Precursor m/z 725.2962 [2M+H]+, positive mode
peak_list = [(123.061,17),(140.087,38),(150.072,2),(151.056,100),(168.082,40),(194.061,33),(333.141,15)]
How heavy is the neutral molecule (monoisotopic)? 362.1442. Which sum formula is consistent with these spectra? C19H20F2N2O3. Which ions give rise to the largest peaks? 333.141 C18H19F2N2O2+; 194.061 C10H9FNO2+; 168.082 C9H11FNO+; 151.056 C9H8FO+; 140.087 C8H11FN+; 123.061 C8H8F+. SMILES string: O=C(NCCc1ccccc1F)NCCc1cc(F)cc2c1OCOC2. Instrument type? Bruker timsTOF Pro 2. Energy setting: 60 eV. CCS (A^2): 255.7.
